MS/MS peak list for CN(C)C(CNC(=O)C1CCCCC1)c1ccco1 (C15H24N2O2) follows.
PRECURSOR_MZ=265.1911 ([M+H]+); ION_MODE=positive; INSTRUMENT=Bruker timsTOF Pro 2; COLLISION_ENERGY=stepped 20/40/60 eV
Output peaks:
220.1337 : 1.00 [C13H18NO2+], 110.0607 : 0.50 [C6H8NO+], 83.0861 : 0.30 [C6H11+], 82.0658 : 0.06 [C5H8N+], 111.0809 : 0.06 [C7H11O+],
265.1923 : 0.04 [C15H25N2O2+]
